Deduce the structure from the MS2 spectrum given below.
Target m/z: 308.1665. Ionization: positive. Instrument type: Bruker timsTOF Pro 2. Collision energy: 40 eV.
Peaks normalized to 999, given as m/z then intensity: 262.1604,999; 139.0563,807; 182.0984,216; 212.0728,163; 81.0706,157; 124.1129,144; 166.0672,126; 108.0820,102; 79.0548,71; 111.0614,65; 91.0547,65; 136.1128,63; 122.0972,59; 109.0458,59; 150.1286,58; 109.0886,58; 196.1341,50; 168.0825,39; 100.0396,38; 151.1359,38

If [M+H]+ is correct, the neutral compound is 308.1665 - 1.0073 = 307.1592 Da.
21 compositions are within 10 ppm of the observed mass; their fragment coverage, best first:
C17H22FNO3 +2.8 ppm, 100%
C10H22FN7OS +0.5 ppm, 96%
C11H23FN5O2P +6.1 ppm, 96%
C20H21NO2 +6.5 ppm, 96%
C10H19F2N7O2 +7.8 ppm, 96%
C17H22FNO3 explains m/z 111.0614 as C7H8F+, a fragment for which C20H21NO2 has no subformula.
The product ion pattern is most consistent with C17H22FNO3 (mass error +2.8 ppm, RDBE 7).
The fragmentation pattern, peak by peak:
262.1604 C16H21FNO+, loss of formic acid (or H2O + CO) (CH2O2)
212.0728 C10H11FNO3+, loss of C7H12
182.0984 C10H13FNO+, loss of C7H10O2
166.0672 C9H9FNO+, loss of C8H14O2
139.0563 C8H8FO+, loss of C9H15NO2
124.1129 C8H14N+, loss of C9H9FO3
111.0614 C7H8F+, loss of C10H15NO3
91.0547 C7H7+, loss of C10H16FNO3
81.0706 C6H9+, loss of C11H14FNO3
Result: 1-[2-(2-fluorophenoxy)ethyl]-octahydro-1H-indole-2-carboxylic acid | C17H22FNO3 | O=C(O)C1CC2CCCCC2N1CCOc1ccccc1F
